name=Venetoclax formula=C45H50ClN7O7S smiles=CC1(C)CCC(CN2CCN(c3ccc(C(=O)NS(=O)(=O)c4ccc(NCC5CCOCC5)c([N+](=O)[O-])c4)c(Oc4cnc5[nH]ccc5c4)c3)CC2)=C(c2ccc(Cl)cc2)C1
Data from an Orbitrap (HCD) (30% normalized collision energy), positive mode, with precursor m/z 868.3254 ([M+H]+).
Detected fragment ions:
m/z 69.0698: 44 "C5H9+"; m/z 71.0854: 3 "C5H11+"; m/z 83.0854: 4 "C6H11+"; m/z 151.0310: 5; m/z 163.0310: 40; m/z 165.0468: 4; m/z 177.0467: 100; m/z 191.0623: 8; m/z 233.1092: 53 "C15H18Cl+"; m/z 294.1478: 5; m/z 295.1557: 15; m/z 321.1349: 85
